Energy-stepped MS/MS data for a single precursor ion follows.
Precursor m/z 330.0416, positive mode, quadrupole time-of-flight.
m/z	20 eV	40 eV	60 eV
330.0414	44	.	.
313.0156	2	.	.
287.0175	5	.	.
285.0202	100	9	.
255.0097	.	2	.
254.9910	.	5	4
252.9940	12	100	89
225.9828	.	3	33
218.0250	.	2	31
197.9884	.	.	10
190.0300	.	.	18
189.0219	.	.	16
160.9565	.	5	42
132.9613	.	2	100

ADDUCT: [M+H]+
FRAGMENTS: 285.0202 C12H11Cl2N2O2+; 252.9940 C11H7Cl2N2O+; 225.9828 C10H6Cl2NO+; 189.0219 C10H6ClN2+
FORMULA: C13H13Cl2N3O3
SMILES: COC1CC(C(N)=O)N(c2nc3cc(Cl)cc(Cl)c3o2)C1
